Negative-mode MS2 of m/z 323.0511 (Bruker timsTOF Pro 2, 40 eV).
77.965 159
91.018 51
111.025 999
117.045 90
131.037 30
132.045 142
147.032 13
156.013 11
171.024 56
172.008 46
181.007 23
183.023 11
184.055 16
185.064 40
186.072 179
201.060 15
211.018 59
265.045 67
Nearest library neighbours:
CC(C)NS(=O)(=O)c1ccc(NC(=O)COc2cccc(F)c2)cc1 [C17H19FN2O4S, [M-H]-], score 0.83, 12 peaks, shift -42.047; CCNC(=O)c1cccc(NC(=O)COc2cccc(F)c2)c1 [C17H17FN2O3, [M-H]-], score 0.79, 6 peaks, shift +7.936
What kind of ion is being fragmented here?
[M-H]-
Which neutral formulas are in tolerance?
C14H13FN2O4S (+1.1 ppm), C17H10ClFN4 (+1.8 ppm), C10H12F3N4O3P (-4.7 ppm), C13H16F3O2PS (+7.1 ppm), C14H14ClFN4S (-8.6 ppm); 92 CHNOPSFCl formulas within 10 ppm
What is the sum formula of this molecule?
C14H13FN2O4S
Product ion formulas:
211.018 C8H7N2O3S-; 171.024 C6H7N2O2S-; 132.045 C8H6NO-; 91.018 C6H3O-; 77.965 NO2S-
Annotated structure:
c1cc(OCC(=O)Nc2ccc(S(N)(=O)=O)cc2)ccc1F
Name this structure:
2-(4-fluorophenoxy)-N-(4-sulfamoylphenyl)acetamide
